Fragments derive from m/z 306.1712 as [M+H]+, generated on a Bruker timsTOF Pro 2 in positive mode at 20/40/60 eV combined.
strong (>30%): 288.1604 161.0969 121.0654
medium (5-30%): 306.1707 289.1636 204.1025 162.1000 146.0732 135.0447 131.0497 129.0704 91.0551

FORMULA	C17H23NO4
SMILES	COc1ccc(C2CCN(C(=O)CC(C)(C)C(=O)O)C2)cc1
NAME	4-[3-(4-methoxyphenyl)pyrrolidin-1-yl]-2,2-dimethyl-4-oxobutanoic acid
